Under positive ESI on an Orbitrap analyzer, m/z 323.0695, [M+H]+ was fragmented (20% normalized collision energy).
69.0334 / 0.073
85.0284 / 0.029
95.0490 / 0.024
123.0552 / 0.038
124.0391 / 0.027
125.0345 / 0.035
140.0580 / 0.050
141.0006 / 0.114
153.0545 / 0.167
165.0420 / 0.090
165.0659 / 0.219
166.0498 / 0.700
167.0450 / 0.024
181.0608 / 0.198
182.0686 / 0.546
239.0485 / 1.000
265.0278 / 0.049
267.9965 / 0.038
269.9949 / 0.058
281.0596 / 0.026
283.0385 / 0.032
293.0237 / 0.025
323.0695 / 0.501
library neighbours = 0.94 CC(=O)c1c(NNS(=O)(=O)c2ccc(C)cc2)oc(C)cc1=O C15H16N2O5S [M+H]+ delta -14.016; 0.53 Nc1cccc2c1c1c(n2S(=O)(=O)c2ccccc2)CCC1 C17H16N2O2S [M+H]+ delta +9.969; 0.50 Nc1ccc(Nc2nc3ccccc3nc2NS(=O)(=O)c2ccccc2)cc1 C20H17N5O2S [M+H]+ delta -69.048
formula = C14H14N2O5S
precursor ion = C14H15N2O5S+
fragments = 182.0686 C8H10N2O3+, 181.0608 C8H9N2O3+, 166.0498 C8H8NO3+, 165.0659 C8H9N2O2+, 165.0420 C8H7NO3+, 141.0006 C6H5O2S+, 140.0580 C6H8N2O2+, 69.0334 C4H5O+
rdbe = 9
smiles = CC(=NNS(=O)(=O)c1ccccc1)c1c(O)cc(C)oc1=O
